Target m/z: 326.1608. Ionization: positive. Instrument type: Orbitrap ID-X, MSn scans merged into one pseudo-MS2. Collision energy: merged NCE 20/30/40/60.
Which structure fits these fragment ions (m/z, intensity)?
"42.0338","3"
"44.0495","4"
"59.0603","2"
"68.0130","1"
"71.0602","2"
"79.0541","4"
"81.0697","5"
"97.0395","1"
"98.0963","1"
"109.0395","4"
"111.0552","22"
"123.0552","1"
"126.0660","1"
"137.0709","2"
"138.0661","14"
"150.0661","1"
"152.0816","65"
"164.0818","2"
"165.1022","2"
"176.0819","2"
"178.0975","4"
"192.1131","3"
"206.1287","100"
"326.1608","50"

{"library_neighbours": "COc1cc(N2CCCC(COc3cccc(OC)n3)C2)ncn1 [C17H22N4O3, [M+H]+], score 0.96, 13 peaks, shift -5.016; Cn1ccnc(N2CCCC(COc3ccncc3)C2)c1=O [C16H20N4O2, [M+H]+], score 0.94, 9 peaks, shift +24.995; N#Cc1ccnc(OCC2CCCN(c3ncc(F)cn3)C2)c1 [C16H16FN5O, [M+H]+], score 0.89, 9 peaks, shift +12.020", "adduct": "[M+H]+", "formula": "C17H19N5O2", "smiles": "COc1cc(N2CCCC(COc3cc(C#N)ccn3)C2)ncn1"}
